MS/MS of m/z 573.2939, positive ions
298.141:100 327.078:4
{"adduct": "[2M+Na]+", "formula": "C16H21NO3", "fragments": "298.141 C16H21NNaO3+", "instrument": "Bruker timsTOF Pro 2", "collision_energy": "20/40/60 eV combined", "ccs": "239.9"}
